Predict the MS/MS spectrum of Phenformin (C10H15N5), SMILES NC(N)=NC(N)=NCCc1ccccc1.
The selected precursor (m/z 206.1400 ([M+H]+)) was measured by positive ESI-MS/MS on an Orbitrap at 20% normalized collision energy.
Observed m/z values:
- 60.0553 (1000)
- 206.1401 (608)
- 105.0697 (54)
- 164.1182 (42)
- 189.1136 (34)
